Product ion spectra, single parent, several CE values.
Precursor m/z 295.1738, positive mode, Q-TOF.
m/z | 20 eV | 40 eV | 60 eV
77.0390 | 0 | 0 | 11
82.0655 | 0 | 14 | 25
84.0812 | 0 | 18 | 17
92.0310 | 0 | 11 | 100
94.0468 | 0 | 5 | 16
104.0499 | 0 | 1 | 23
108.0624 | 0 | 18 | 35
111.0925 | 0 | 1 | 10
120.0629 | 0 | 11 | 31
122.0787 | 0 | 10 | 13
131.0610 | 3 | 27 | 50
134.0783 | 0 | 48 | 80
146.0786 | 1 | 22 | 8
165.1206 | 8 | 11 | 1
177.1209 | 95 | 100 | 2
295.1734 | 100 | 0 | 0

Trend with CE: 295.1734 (C15H21F2N4+) dominant early, 92.0310 (C3H4F2N+) dominant late.
1. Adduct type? [M+H]+
2. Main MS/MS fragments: 177.1209 C8H15F2N2+; 165.1206 C7H15F2N2+; 146.0786 C7H10F2N+; 134.0783 C6H10F2N+; 131.0610 C8H7N2+; 122.0787 C5H10F2N+; 120.0629 C5H8F2N+; 111.0925 C6H11N2+
3. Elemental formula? C15H20F2N4
4. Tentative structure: c12ccccc1nc(CN1CCCN(CC(F)F)CC1)[nH]2
